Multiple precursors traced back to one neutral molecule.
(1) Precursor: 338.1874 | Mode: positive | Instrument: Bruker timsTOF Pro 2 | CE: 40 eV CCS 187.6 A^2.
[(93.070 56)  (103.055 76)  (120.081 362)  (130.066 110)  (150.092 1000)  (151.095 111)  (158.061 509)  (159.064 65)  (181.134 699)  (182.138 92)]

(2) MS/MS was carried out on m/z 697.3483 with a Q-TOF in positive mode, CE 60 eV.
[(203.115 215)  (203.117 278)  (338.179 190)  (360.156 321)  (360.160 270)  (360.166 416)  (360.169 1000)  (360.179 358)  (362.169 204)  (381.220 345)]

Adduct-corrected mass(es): 337.1801 from 338.1874 as [M+H]+, 337.1795 from 697.3483 as [2M+Na]+.
Formula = C20H23N3O2
Fragments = from the [M+H]+ precursor, 181.134 C10H17N2O+, 158.061 C10H8NO+, 150.092 C9H12NO+, 130.066 C9H8N+, 120.081 C8H10N+
Smiles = COc1c(C)cnc(CN(C)C(=O)c2cc3ccc(C)cc3[nH]2)c1C
